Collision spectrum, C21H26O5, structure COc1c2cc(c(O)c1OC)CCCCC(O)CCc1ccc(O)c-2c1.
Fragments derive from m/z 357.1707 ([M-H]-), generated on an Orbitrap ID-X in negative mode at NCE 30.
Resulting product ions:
44.998 11
327.122 100
342.145 64
357.168 47
